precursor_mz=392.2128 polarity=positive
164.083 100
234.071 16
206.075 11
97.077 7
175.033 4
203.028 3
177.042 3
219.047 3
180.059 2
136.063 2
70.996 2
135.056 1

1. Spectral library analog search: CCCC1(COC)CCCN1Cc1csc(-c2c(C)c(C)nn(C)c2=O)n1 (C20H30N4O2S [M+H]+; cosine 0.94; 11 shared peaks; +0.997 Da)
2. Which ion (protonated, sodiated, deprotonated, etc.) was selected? [M+H]+
3. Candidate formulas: C14H32F3N5S2 (+1.0 ppm), C13H31F2N5O4S (-2.4 ppm), C13H28F3N5O5 (+3.2 ppm), C19H29N5O2S (+3.4 ppm); 62 CHNOPSFCl formulas within 10 ppm
4. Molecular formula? C19H29N5O2S
5. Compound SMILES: Cc1nn(C)c(=O)c(-c2nc(CN3CCN(CC(C)(C)O)CC3)cs2)c1C
6. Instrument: Bruker timsTOF Pro 2
7. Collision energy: 60 eV
8. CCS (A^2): 189.6
